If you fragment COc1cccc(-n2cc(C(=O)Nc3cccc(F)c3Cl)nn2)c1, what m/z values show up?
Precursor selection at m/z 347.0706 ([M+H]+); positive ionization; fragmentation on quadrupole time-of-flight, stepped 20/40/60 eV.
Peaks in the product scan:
strong (>30%): 131.037 132.045 134.061 146.061 147.068 148.076 159.033 174.056 202.062 [C10H8N3O2+]
medium (5-30%): 116.050 133.053 319.065
